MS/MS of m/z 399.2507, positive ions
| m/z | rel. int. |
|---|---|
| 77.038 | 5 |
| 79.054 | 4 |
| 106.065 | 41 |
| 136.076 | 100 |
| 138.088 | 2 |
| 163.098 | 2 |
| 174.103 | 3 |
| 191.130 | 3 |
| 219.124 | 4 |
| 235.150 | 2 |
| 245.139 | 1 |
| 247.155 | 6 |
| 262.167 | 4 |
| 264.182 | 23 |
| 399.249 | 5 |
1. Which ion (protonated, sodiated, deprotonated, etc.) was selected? [M+H]+
2. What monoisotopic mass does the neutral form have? 398.2430
3. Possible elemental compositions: C21H30N6O2 (+1.0 ppm), C18H31FN6O3 (-1.9 ppm), C19H35N4O3P (-3.1 ppm), C23H39ClOS (+6.0 ppm); 53 CHNOPSFCl formulas within 10 ppm
4. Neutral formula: C21H30N6O2
5. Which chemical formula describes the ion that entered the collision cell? C21H31N6O2+
6. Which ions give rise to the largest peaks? 264.182 C13H22N5O+; 136.076 C8H10NO+; 106.065 C7H8N+
7. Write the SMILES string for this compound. COc1cc(C)ncc1CNC1CCN(c2nc(C(=O)N(C)C)nc(C)c2C)C1
8. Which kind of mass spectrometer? Bruker timsTOF Pro 2
9. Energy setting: 40 eV
10. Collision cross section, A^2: 191.3
